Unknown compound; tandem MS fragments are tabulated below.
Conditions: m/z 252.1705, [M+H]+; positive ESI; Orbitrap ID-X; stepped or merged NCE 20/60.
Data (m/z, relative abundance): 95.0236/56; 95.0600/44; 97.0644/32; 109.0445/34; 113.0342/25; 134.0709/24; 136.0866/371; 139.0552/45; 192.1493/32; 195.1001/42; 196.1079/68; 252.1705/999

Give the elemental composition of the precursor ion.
C13H22N3O2+
Main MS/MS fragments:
196.1079 C9H14N3O2+; 195.1001 C9H13N3O2+; 192.1493 C11H18N3+; 136.0866 C7H10N3+; 97.0644 C6H9O+
Best-fit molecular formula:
C13H21N3O2
Count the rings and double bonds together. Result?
5
Annotated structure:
n12c(nnc1CC(C)(C)C)CC(C(=O)OC)CC2
